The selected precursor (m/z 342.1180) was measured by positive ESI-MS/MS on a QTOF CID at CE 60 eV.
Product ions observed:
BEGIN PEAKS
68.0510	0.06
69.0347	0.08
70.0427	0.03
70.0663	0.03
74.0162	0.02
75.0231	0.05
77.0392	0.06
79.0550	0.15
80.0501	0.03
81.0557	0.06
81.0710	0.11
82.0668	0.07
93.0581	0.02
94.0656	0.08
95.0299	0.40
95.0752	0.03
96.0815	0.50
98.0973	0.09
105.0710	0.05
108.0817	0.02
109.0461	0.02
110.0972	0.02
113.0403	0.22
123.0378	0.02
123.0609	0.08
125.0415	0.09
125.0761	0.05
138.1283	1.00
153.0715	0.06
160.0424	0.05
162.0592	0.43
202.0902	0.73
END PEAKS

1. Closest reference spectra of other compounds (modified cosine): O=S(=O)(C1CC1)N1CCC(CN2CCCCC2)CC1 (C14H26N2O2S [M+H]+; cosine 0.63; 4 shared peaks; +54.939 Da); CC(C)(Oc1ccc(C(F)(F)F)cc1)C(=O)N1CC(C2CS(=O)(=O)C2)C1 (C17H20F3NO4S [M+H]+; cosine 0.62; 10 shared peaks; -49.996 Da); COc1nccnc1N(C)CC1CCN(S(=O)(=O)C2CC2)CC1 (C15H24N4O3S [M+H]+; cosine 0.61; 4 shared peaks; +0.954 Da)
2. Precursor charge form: [M+H]+
3. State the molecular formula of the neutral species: C16H20FNO4S
4. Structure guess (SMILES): CC(C)(Oc1ccc(F)cc1)C(=O)N1CC2CS(=O)(=O)CC2C1
